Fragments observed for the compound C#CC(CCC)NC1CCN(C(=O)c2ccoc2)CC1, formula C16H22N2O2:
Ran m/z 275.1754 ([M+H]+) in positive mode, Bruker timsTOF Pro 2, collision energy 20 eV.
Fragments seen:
m/z (Th),RelativeIntensity %
95.013,34
110.097,3
124.040,5
138.128,2
166.087,3
178.087,100
275.176,35
